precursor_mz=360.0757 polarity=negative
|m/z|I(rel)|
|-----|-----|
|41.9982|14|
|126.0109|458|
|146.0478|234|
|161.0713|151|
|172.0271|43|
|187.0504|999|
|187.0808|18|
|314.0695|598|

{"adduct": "[M+HCOO]-", "formula": "C16H14ClN3O2", "rdbe": "11", "groups": "lactam, urea, benzene ring, aryl chloride", "smiles": "CN1C(=O)Cc2cc(NC(=O)Nc3cccc(Cl)c3)ccc21", "instrument": "Orbitrap ID-X", "collision_energy": "merged NCE 15/20/60"}
